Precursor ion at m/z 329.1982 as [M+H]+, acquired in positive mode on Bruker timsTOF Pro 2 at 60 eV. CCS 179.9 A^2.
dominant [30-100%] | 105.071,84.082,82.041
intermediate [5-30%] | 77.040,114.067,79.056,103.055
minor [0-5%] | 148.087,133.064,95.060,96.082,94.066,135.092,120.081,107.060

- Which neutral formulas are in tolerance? C18H24N4O2 (+3.0 ppm), C15H28ClF3N2 (+4.9 ppm), C14H30ClFN2O3 (-6.0 ppm), C12H29ClN4O4 (+9.7 ppm); 28 CHNOPSFCl formulas within 10 ppm
- What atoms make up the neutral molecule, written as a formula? C18H24N4O2
- What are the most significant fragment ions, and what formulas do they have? 148.087 C8H10N3+, 114.067 C4H8N3O+, 105.071 C8H9+, 103.055 C8H7+, 84.082 C5H10N+, 82.041 C3H4N3+, 79.056 C6H7+, 77.040 C6H5+
- Inferred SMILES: COCc1n[nH]c(C2CCCCN2C(=O)Cc2ccccc2C)n1
